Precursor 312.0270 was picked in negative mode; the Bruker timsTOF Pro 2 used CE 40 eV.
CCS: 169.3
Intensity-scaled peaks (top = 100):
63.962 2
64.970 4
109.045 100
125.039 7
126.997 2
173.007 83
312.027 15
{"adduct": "[M-H]-", "formula": "C14H13ClFNO2S", "smiles": "c1(C)cc(S(=O)(=O)NCc2ccccc2Cl)ccc1F", "name": "N-[(2-chlorophenyl)methyl]-4-fluoro-3-methylbenzene-1-sulfonamide"}
